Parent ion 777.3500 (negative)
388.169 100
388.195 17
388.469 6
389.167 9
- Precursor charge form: [2M-H]-
- Based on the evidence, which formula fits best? C20H27N3O3S
- Which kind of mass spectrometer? Bruker timsTOF Pro 2
- Energy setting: stepped 20/40/60 eV
- Collision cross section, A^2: 276.6
